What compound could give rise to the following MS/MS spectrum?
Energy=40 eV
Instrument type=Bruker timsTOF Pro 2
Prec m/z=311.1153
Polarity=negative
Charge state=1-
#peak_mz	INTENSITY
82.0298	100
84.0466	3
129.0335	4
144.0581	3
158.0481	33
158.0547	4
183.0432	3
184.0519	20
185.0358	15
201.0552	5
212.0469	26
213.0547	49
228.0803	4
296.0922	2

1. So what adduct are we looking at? [M-H]-
2. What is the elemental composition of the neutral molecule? C16H16N4O3
3. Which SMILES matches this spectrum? COc1ccc(-c2n[nH]cc2C(=O)NCc2cc(C)on2)cc1
4. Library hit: 3-(4-methoxyphenyl)-N-[(5-methyl-1,2-oxazol-3-yl)methyl]-1H-pyrazole-4-carboxamide
